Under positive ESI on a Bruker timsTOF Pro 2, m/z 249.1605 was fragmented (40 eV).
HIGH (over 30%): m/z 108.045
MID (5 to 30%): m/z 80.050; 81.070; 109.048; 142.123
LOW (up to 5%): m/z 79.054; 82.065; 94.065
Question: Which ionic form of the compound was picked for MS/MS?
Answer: [M+H]+
Question: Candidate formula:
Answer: C14H20N2O2
Question: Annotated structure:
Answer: C1CCCC12CN(C(=O)c1cc[nH]c1C)CCO2
Question: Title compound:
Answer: 9-(2-methyl-1H-pyrrole-3-carbonyl)-6-oxa-9-azaspiro[4.5]decane
